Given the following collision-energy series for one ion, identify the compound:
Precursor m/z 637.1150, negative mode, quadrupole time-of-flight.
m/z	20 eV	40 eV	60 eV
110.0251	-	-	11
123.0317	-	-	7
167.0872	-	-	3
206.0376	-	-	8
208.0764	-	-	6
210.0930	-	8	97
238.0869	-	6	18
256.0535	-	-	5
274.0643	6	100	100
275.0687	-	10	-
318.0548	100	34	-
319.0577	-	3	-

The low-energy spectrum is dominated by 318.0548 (C16H13ClNO4-), the high-energy spectrum by 274.0643 (C15H13ClNO2-).
Adduct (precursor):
[2M-H]-
Neutral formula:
C16H14ClNO4
Predicted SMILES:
O=C(O)c1coc(C(=O)NCC2(c3ccccc3Cl)CC2)c1
Identify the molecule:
5-({[1-(2-chlorophenyl)cyclopropyl]methyl}carbamoyl)furan-3-carboxylic acid
